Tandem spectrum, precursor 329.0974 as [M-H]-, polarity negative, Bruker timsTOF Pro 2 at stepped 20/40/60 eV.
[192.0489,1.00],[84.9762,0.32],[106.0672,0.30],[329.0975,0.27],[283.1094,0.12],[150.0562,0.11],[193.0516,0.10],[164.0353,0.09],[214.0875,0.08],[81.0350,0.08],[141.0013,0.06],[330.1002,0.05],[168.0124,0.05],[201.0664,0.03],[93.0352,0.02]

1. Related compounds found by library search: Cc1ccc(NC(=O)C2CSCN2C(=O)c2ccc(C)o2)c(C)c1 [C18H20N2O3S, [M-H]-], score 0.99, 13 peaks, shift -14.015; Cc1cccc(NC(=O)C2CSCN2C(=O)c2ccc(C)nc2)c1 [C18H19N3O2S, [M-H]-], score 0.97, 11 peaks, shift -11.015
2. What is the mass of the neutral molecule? 330.1038
3. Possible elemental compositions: C25H14O (+0.6 ppm), C17H15F5O (+1.1 ppm), C17H18N2O3S (+2.6 ppm), C18H19O4P (+7.8 ppm), C14H19F5OS (-9.1 ppm); 75 CHNOPSFCl formulas within 10 ppm
4. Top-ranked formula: C17H18N2O3S
5. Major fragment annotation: 283.1094 C16H15N2O3-, 192.0489 C10H10NOS-, 150.0562 C8H8NO2-, 106.0672 C7H8N-, 84.9762 C3HOS-
6. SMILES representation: Cc1cccc(NC(=O)C2CSCN2C(=O)c2occc2C)c1
